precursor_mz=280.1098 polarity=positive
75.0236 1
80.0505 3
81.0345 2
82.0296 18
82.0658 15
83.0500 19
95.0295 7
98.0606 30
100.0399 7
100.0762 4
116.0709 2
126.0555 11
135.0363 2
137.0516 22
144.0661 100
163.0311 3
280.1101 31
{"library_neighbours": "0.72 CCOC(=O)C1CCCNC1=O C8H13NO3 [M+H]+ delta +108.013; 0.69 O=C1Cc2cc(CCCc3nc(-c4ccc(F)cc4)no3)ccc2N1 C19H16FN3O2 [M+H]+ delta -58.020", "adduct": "[M+H]+", "candidate_formulas": "C15H18ClNO2 (-0.3 ppm), C10H15F2N3O4 (-1.9 ppm), C13H14FN3O3 (+2.2 ppm), C8H18ClN7S (-2.8 ppm), C11H11F2N7 (-6.7 ppm); 26 CHNOPSFCl formulas within 10 ppm", "formula": "C13H14FN3O3", "smiles": "OCC1CC(O)CN1c1nc(-c2ccc(F)cc2)no1", "instrument": "Bruker timsTOF Pro 2", "collision_energy": "20/40/60 eV combined", "ccs": "161.6"}
